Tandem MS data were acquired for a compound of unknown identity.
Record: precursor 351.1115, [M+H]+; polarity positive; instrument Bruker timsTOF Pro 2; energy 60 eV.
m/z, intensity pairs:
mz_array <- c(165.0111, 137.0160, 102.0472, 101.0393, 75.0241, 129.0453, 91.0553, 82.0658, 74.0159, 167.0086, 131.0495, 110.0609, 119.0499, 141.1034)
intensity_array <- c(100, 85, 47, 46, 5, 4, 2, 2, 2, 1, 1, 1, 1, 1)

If [M+H]+ is correct, the neutral compound is 351.1115 - 1.0073 = 350.1042 Da.
For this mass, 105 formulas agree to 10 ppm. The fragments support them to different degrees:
C12H16F2N4O6 +1.2 ppm, 100%
C15H18N4O4S -1.9 ppm, 100%
C17H19ClN2O4 +2.5 ppm, 100%
Fragment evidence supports C17H19ClN2O4 and C12H16F2N4O6 equally; accepted formula C17H19ClN2O4 at +2.5 ppm with RDBE 9.
MS2 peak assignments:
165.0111 C9H6ClO+, loss of C8H14N2O3
137.0160 C8H6Cl+, loss of C9H14N2O4
102.0472 C8H6+, loss of C9H14ClN2O4
101.0393 C8H5+, loss of C9H15ClN2O4
Explained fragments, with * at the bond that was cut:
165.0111 *Cc1c(Cl)oc2ccccc12
Pretty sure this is (2S,5S)-1-[(2-chloro-1-benzofuran-3-yl)methyl]-5-(methylcarbamoyl)piperidine-2-carboxylic acid, C17H19ClN2O4, SMILES CNC(=O)C1CCC(C(=O)O)N(Cc2c(Cl)oc3ccccc23)C1.
